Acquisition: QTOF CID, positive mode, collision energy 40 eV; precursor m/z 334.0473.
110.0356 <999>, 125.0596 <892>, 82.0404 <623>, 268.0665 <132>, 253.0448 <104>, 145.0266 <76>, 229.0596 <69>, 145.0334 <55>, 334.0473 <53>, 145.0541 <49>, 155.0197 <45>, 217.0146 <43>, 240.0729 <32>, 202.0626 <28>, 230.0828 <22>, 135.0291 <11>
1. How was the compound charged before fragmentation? [M+H]+
2. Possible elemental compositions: C12H10F3N3O3S (+1.6 ppm), C14H11ClF3NO3 (+6.2 ppm), C8H13ClFN3O8 (+7.5 ppm), C12H7F4N3O4 (+8.3 ppm); 94 CHNOPSFCl formulas within 10 ppm
3. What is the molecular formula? C12H10F3N3O3S
4. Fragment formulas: 145.0266 C7H4F3+, 82.0404 C3H4N3+
5. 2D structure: COc1cnc(NS(=O)(=O)c2ccc(C(F)(F)F)cc2)nc1
